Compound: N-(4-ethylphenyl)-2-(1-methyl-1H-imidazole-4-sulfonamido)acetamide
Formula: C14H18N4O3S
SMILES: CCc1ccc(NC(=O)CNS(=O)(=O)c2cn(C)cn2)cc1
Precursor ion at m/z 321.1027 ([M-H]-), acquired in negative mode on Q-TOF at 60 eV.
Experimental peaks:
    mass_to_charge=77.966; y=100.0
    mass_to_charge=81.046; y=39.9
    mass_to_charge=120.082; y=59.6
    mass_to_charge=145.008; y=2.5
    mass_to_charge=145.012; y=3.0
    mass_to_charge=160.019; y=54.8
CCS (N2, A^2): 180.3
